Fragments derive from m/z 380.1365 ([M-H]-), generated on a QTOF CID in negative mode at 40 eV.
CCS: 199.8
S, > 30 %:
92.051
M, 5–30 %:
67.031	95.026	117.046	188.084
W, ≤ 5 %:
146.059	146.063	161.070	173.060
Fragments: 188.084 C10H10N3O-, 95.026 C4H3N2O-, 92.051 C6H6N-
Formula: C19H19N5O4
Rdbe: 13
Groups: amide; lactam; benzene ring
Smiles: CC1NC(C(=O)Nc2cccc(OCC(N)=O)c2)=NN(c2ccccc2)C1=O
